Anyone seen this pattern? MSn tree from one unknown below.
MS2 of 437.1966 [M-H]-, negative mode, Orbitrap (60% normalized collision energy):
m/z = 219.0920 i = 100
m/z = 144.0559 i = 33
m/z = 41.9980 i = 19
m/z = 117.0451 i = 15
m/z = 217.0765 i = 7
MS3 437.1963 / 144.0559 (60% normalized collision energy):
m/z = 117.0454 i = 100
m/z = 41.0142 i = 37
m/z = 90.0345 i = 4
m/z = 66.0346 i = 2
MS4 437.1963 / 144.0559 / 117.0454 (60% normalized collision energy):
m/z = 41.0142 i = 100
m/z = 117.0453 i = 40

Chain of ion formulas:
C27H25N4O2-, minus C19H19NO2 gives C8H6N3-, minus CHN gives C7H5N2-
State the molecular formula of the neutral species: C27H26N4O2
Please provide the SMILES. COCCn1cc(C(=O)NC(Cc2ccccc2)c2nc3ccccc3[nH]2)c2ccccc21
